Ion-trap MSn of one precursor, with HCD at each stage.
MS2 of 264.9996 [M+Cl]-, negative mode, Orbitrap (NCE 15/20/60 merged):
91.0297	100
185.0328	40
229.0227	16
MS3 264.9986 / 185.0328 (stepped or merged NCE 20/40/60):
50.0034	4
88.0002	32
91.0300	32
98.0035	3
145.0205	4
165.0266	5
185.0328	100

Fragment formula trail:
C9H5ClF3N2O2-, minus CHClO2 gives C8H4F3N2-
formula	C9H5F3N2O2
smiles	O=C(O)c1cccn2cc(C(F)(F)F)nc12
